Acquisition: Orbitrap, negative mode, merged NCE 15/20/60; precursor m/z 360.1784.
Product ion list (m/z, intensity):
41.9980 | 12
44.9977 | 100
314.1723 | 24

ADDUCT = [M+HCOO]-
NEUTRAL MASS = 315.1808
FORMULA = C15H21N7O
PRECURSOR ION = C16H22N7O3-
FRAGMENTS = 314.1723 C15H20N7O-; 41.9980 CNO-
SMILES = CN(Cc1nnc2n1CCNC2=O)c1ccnc(C(C)(C)C)n1
